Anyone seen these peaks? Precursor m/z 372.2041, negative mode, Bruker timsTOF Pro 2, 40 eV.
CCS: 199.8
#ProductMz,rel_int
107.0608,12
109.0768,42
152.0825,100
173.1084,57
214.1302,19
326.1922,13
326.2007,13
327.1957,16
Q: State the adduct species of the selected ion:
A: [M+HCOO]-
Q: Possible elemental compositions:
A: C18H25N5O (0.0 ppm), C10H29N7O3S (+2.0 ppm), C12H27F2N5O3 (-7.0 ppm); 18 CHNOPSFCl formulas within 10 ppm
Q: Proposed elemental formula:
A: C18H25N5O
Q: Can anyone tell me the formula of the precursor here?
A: C19H26N5O3-
Q: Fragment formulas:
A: 173.1084 C11H13N2-, 152.0825 C7H10N3O-, 109.0768 C6H9N2-
Q: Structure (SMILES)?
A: N1(c2ccncc2)CCC(CNC(=O)c2cnn(CCC)c2)CC1
Q: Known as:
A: 1-propyl-N-{[1-(pyridin-4-yl)piperidin-4-yl]methyl}-1H-pyrazole-4-carboxamide
